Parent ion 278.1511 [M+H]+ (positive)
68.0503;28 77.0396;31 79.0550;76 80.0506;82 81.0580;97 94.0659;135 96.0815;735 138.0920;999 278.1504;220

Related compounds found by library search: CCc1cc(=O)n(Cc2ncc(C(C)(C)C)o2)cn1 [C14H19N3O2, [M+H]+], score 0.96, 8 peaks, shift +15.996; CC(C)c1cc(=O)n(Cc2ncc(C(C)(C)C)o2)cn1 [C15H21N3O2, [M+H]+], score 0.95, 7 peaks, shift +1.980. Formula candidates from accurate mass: C14H19N3O3 (+4.3 ppm), C12H16FN7 (-4.7 ppm), C8H20N7O2P (+8.0 ppm); 13 CHNOPSFCl formulas within 10 ppm. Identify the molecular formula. C14H19N3O3. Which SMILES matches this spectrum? COCc1cc(=O)n(Cc2ncc(C(C)(C)C)o2)cn1. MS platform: Bruker timsTOF Pro 2. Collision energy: stepped 20/40/60 eV. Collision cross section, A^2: 172.8.
